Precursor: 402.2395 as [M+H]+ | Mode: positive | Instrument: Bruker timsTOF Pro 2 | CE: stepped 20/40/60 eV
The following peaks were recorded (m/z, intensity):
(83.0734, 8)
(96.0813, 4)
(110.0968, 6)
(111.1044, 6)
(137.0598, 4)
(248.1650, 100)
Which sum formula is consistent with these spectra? C22H31N3O4
SMILES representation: CCOc1ccccc1OCCN1CCCCC1c1nnc(C2CCOCC2)o1
Name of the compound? 1-[2-(2-ethoxyphenoxy)ethyl]-2-[5-(oxan-4-yl)-1,3,4-oxadiazol-2-yl]piperidine
